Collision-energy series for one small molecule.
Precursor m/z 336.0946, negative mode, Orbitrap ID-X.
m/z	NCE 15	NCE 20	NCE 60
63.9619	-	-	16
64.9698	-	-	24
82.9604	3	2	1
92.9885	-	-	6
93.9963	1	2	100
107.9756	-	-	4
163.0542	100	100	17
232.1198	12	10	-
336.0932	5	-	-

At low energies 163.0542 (C5H11N2O2S-) dominates the spectrum; 93.9963 (CH4NO2S-) does so at high energies.
ADDUCT	[M-H]-
FORMULA	C11H17F2N5O3S
SMILES	CNS(=O)(=O)C1CCN(C(=O)Nc2cnn(C)c2C(F)F)C1
